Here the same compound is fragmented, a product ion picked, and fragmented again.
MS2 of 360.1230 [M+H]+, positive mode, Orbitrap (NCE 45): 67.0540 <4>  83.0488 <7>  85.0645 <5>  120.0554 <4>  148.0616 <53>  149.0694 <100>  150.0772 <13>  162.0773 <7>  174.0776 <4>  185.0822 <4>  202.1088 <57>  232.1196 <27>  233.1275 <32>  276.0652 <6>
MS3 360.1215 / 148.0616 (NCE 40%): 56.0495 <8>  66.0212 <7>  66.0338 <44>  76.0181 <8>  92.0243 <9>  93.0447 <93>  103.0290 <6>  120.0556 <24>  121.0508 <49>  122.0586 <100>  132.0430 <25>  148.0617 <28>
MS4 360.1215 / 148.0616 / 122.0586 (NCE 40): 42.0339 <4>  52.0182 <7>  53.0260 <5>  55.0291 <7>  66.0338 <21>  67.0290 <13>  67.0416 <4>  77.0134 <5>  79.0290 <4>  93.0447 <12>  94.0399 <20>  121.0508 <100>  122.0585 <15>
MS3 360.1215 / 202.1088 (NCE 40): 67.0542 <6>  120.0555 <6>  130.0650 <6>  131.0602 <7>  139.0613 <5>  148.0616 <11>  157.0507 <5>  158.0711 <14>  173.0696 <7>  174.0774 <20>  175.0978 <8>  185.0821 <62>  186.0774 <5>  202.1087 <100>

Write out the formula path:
C17H19ClN5O2+, minus C11H13ClO2 gives C6H6N5+, minus CN gives C5H6N4+
C17H19ClN5O2+, minus C7H7ClO2 gives C10H12N5+
{"formula": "C17H18ClN5O2", "smiles": "Nc1ncnc2c1c(COc1cccc(Cl)c1)nn2C1CCOCC1"}
